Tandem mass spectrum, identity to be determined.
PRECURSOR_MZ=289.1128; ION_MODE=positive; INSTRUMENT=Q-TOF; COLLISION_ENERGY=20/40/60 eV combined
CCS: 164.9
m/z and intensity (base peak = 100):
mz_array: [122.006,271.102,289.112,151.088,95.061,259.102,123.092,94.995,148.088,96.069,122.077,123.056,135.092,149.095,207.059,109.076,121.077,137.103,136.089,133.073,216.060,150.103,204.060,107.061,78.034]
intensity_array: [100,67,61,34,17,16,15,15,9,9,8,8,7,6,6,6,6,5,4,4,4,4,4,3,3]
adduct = [M+H]+
formula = C14H16N4OS
smiles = Cn1ccnc1C1OCCC1NCc1ccc(C#N)s1
